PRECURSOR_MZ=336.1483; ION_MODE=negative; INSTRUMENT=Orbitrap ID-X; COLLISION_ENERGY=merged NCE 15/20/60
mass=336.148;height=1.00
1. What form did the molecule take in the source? [M+Cl]-
2. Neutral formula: C17H23N3O2
